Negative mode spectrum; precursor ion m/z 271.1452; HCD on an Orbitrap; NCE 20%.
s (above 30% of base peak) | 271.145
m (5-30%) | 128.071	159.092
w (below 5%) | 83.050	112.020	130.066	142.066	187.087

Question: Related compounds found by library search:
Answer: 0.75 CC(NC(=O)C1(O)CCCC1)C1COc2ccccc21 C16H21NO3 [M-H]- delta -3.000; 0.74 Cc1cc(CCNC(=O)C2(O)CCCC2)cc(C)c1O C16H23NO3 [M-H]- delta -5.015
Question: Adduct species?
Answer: [M-H]-
Question: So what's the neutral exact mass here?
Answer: 272.1525
Question: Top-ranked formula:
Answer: C16H20N2O2
Question: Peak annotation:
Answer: 159.092 C10H11N2-, 128.071 C6H10NO2-, 83.050 C5H7O-
Question: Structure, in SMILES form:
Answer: O=C(NCCc1ccc2[nH]ccc2c1)C1(O)CCCC1
